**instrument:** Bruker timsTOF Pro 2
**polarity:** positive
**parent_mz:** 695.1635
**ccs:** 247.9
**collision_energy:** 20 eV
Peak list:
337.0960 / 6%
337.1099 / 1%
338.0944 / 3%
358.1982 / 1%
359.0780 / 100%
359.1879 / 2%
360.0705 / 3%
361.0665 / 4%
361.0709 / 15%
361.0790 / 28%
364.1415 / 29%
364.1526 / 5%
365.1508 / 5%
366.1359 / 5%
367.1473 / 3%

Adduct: [2M+Na]+
Formula: C16H17ClN2O4
